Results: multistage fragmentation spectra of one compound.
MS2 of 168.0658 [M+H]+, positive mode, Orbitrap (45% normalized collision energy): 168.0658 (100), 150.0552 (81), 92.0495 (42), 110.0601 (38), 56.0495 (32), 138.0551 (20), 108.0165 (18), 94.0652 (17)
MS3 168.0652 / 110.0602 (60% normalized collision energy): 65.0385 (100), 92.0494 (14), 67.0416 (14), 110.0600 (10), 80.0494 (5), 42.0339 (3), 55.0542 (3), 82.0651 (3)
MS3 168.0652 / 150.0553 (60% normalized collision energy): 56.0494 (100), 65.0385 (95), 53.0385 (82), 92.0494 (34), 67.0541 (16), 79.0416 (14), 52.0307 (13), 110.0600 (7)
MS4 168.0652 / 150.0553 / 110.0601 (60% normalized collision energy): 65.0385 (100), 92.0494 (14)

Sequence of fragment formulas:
C8H10NO3+, minus C2H2O2 gives C6H8NO+
C8H10NO3+, minus H2O gives C8H8NO2+, minus C2O gives C6H8NO+
Q: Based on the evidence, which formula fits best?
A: C8H9NO3
Q: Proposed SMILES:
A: O=C(O)c1ccc(C)n(C)c1=O
